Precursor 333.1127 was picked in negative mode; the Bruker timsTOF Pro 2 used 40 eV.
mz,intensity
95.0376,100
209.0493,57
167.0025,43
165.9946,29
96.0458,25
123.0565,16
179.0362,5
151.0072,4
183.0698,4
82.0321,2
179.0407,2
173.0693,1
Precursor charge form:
[M-H]-
Molecular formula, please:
C16H19ClN4O2
Suggested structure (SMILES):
n1(CC(=O)Nc2cc(Cl)ccc2NCCC)nc(C)ccc1=O
